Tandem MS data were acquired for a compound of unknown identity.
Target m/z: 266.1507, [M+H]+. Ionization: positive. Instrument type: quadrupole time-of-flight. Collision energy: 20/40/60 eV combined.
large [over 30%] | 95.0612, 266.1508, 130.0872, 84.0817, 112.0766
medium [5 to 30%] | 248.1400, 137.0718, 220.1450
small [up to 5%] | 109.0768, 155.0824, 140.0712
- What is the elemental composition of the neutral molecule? C13H19N3O3
- Proposed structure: C(=O)(CCc1cnn(C)c1)N1CCCC(C(=O)O)C1
